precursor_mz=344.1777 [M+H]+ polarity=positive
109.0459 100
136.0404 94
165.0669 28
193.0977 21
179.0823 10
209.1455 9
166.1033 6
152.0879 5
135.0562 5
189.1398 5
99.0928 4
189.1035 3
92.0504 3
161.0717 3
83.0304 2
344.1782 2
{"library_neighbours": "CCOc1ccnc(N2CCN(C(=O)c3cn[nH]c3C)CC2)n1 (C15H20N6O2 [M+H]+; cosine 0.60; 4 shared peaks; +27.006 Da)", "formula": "C19H22FN3O2", "fragments": "193.0977 C10H13N2O2+; 179.0823 C9H11N2O2+; 165.0669 C8H9N2O2+; 136.0404 C7H6NO2+; 109.0459 C7H6F+", "diagnostic_ions": "109.0459 = fluorobenzyl", "rdbe": "10", "smiles": "c1cc(CN2CCCN(C(=O)c3c[nH]c(C)cc3=O)CC2)ccc1F", "instrument": "Bruker timsTOF Pro 2", "collision_energy": "40 eV", "ccs": "181.1"}
